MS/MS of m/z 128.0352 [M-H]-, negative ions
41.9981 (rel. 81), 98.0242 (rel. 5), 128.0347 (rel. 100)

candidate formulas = C5H7NO3 (-0.9 ppm)
formula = C5H7NO3
fragments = 98.0242 C4H4NO2-, 41.9981 CNO-
neutral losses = CH2O (formaldehyde) to 98.0242
diagnostic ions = 41.9981 = cyanate
smiles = C1(C(=O)O)CNC(=O)C1
instrument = Orbitrap ID-X
collision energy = NCE 20
